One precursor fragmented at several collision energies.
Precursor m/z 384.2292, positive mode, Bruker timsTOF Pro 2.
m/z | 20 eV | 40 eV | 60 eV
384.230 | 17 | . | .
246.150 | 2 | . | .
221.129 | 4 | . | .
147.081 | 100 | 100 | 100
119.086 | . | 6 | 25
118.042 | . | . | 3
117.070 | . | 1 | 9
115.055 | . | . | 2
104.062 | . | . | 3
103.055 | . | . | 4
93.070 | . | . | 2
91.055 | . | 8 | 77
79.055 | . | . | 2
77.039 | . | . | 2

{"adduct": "[M+H]+", "fragments": "147.081 C10H11O+; 119.086 C9H11+; 91.055 C7H7+", "formula": "C22H29N3O3", "smiles": "CCCc1ccc(C(=O)NC2(c3nc(C4CCCC4)no3)CCOCC2)cc1"}
